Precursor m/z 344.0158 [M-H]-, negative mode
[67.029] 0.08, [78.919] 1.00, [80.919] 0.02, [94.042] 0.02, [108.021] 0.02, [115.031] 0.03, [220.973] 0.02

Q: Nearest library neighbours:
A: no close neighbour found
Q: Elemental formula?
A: C14H12BrN5O
Q: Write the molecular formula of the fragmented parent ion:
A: C14H11BrN5O-
Q: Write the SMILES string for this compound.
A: Cn1nccc1NC(=O)c1cn(-c2ccc(Br)cc2)cn1
Q: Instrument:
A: Bruker timsTOF Pro 2
Q: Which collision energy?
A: 60 eV
Q: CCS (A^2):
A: 181.5
